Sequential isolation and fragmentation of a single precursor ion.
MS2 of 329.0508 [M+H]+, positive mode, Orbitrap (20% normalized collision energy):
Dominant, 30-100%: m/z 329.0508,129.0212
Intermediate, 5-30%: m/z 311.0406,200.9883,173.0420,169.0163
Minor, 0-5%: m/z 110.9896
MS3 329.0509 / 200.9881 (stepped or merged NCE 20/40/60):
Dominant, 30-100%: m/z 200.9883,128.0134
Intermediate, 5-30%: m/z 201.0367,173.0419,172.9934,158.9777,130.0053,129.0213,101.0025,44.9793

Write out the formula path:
C17H14ClN2OS+, minus C10H8 gives C7H6ClN2OS+
1. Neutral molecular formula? C17H13ClN2OS
2. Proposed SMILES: O=C(CSc1ccc2ccccc2c1)Nc1ccc(Cl)cn1
